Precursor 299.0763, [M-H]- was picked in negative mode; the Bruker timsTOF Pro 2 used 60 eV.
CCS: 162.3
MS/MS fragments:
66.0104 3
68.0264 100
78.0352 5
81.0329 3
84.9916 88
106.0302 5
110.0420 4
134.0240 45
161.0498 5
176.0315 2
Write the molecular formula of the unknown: C12H11F3N4O2. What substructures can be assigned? amide, benzene ring, trifluoromethyl. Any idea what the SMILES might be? CC(C(=O)Nc1ccc(OC(F)(F)F)cc1)n1cncn1.
